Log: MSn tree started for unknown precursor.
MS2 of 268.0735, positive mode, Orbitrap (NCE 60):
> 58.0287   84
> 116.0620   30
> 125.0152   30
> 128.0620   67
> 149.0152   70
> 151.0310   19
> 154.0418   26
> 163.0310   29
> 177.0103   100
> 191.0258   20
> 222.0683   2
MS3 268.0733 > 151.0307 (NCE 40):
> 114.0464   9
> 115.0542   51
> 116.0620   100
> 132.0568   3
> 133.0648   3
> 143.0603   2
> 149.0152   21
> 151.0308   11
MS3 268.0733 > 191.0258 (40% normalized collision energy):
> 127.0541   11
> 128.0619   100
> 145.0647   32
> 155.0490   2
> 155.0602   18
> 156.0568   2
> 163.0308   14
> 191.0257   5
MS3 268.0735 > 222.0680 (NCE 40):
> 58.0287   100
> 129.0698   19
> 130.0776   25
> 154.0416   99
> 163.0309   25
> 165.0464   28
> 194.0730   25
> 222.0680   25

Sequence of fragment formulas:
C13H15ClNO3+ -(C4H7NO3)-> C9H8Cl+
C13H15ClNO3+ -(C2H7NO2)-> C11H8ClO+
C13H15ClNO3+ -(CH2O2)-> C12H13ClNO+
Q: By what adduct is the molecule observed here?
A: [M+H]+
Q: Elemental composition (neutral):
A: C13H14ClNO3
Q: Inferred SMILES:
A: CN1C(=O)CCC(C(=O)O)C1c1cccc(Cl)c1
